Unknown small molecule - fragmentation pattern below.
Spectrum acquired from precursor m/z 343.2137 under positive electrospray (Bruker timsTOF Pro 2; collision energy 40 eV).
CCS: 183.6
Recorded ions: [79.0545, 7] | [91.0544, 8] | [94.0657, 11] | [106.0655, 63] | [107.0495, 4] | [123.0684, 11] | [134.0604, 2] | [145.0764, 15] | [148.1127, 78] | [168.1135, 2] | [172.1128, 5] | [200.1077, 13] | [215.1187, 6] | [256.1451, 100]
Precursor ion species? [M+H]+. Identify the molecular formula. C19H26N4O2. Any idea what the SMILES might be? Cc1noc(C2CCCN(C(C(=O)NC(C)C)c3ccccc3)C2)n1.
